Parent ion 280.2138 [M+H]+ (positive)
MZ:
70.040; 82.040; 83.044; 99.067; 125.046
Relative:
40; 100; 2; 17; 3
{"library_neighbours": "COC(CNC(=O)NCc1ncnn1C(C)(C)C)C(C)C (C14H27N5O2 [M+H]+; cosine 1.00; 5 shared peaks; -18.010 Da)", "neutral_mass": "279.2059", "formula": "C14H25N5O", "smiles": "CC1(CCNC(=O)NCc2ncnn2C(C)(C)C)CC1", "instrument": "Bruker timsTOF Pro 2", "collision_energy": "60 eV", "ccs": "174.5"}
